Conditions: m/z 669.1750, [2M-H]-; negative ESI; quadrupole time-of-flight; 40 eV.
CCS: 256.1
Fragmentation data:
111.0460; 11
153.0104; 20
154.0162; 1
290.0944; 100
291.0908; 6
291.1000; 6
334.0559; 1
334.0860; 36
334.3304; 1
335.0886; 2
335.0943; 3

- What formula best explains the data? C17H18ClNO4
- Write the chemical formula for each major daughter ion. 334.0860 C17H17ClNO4-; 290.0944 C16H17ClNO2-; 153.0104 C8H6ClO-
- Chemical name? 5-{1-[(2R)-2-(4-chlorophenyl)morpholin-4-yl]ethyl}furan-2-carboxylic acid
- Translate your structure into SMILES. CC(c1ccc(C(=O)O)o1)N1CCOC(c2ccc(Cl)cc2)C1
